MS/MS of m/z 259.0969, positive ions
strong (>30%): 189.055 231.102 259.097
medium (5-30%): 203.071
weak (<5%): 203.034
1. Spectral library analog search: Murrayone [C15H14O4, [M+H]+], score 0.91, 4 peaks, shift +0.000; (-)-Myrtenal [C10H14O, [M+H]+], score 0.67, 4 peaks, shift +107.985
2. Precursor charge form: [M+H]+
3. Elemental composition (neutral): C15H14O4
4. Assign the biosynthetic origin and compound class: Shikimates and Phenylpropanoids; Coumarins; Simple coumarins
5. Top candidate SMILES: COc1ccc2ccc(=O)oc2c1C(C=O)=C(C)C
6. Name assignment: Murralongin
7. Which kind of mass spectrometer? Orbitrap ID-X
8. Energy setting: NCE 15
